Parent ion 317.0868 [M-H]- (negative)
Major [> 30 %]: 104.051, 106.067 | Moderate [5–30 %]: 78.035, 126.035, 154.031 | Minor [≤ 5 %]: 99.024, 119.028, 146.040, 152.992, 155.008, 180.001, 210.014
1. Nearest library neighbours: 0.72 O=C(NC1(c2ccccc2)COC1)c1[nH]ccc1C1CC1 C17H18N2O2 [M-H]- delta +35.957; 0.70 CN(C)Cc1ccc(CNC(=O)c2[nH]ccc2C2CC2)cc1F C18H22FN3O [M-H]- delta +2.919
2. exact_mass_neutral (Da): 318.0935
3. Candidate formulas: C17H16ClFN2O (+1.8 ppm), C12H16ClF5N2 (+5.8 ppm), C14H22O4S2 (-5.9 ppm); 64 CHNOPSFCl formulas within 10 ppm
4. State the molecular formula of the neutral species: C17H16ClFN2O
5. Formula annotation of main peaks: 154.031 C10H4NO-; 126.035 C9H4N-; 106.067 C7H8N-; 104.051 C7H6N-; 78.035 C5H4N-
6. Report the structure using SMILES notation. c1(C(C)C(=O)NC2CC2c2ccc(Cl)c(F)c2)ccncc1
7. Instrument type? Bruker timsTOF Pro 2
8. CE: 60 eV
9. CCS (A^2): 175.4
